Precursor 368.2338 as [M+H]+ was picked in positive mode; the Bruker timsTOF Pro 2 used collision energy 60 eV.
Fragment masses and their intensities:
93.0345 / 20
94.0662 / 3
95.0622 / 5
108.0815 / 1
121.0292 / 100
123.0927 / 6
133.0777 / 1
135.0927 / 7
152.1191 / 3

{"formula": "C22H29N3O2", "smiles": "Cn1cc(C2CCN(C(=O)c3ccc(OCC4CCCCC4)cc3)C2)cn1"}
